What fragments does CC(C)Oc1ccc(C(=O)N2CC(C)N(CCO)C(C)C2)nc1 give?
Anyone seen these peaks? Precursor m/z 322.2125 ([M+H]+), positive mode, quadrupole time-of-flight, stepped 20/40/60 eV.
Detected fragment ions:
MZ: 94.0298 98.0973 112.0405 121.0408 122.0250 165.0669 179.0826 219.1138 221.1292 223.1086 261.1608 262.1581 265.1561 280.1660 304.2026 322.2131
abundance: 64 8 4 16 41 34 23 22 61 22 12 6 32 4 29 100
annotation: [C5H4NO+] [C6H12N+] - [C6H5N2O+] [C6H4NO2+] [C8H9N2O2+] [C9H11N2O2+] [C12H15N2O2+] [C12H17N2O2+] - [C15H21N2O2+] [C14H20N3O2+] [C14H21N2O3+] [C14H22N3O3+] [C17H26N3O2+] [C17H28N3O3+]
CCS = 184.7
